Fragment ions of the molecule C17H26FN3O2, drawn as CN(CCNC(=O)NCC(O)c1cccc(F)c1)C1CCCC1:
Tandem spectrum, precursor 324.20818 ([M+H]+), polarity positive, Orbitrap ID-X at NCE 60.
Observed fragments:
44.04934:462[C2H6N+] 58.06487:496[C3H8N+] 69.06950:151[C5H9+] 101.07048:163[C4H9N2O+] 126.12729:158[C8H16N+] 146.03963:599[C9H5FN+] 164.05029:999[C9H7FNO+] 207.09242:604[C11H12FN2O+]
